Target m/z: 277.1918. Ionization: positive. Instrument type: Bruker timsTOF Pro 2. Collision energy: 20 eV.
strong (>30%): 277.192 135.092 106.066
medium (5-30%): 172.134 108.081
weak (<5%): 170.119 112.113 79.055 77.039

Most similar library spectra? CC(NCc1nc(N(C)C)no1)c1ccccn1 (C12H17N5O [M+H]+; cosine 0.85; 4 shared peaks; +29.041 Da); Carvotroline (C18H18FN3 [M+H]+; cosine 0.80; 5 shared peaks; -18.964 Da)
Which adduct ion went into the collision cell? [M+H]+
Formulas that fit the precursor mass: C9H24N8S (+0.2 ppm), C13H25FN2O3 (-1.4 ppm), C16H24N2O2 (+2.7 ppm), C11H25ClN6 (+5.8 ppm); 8 CHNOPSFCl formulas within 10 ppm
Neutral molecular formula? C16H24N2O2
What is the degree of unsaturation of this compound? 6
Propose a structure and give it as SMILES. COC(=O)C1(CNCc2cccnc2C)CCCCC1
